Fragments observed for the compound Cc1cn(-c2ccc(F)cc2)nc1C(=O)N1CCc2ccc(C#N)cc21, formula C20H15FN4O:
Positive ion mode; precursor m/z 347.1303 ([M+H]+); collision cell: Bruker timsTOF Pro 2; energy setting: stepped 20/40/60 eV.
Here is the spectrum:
203.062,1.000 [C11H8FN2O+]; 146.040,0.083 [C9H5FN+]; 122.040,0.071; 95.029,0.066 [C6H4F+]; 148.056,0.064; 135.048,0.046; 160.043,0.030 [C9H5FN2+]; 155.061,0.025 [C10H7N2+]
CCS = 185.8
